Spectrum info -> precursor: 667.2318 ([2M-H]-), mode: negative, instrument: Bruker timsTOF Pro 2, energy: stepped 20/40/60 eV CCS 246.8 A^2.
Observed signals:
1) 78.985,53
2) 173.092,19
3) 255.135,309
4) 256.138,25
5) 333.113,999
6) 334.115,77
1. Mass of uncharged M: 334.1199
2. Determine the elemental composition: C13H22N2O6S
3. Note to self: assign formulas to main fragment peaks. 333.113 C13H21N2O6S-; 255.135 C12H19N2O4-; 78.985 CH3O2S-
4. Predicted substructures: carboxylic acid, amide, sulfonamide, morpholine
5. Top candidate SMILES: CS(=O)(=O)N(CC(=O)O)CC1CN(C(=O)CC2CC2)CCO1
6. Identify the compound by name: 2-(N-{[4-(2-cyclopropylacetyl)morpholin-2-yl]methyl}methanesulfonamido)acetic acid
